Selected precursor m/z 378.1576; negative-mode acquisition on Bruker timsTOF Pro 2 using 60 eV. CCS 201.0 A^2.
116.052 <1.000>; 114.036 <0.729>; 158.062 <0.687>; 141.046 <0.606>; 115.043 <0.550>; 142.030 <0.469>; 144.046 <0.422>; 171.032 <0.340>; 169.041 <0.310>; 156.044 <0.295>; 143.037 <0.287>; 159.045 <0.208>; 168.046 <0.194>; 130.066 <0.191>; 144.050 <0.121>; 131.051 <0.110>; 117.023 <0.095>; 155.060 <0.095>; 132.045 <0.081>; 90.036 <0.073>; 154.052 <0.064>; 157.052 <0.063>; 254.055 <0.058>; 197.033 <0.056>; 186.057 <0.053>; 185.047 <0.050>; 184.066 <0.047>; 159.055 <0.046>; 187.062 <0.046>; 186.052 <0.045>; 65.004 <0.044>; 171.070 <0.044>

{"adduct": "[M-H]-", "formula": "C20H21N5O3", "fragments": "254.055 C13H8N3O3-; 90.036 C6H4N-", "smiles": "Cc1cc(-c2cc(C(=O)Nc3c(C)nn(C)c3C)c3c(C)noc3n2)c(C)o1"}
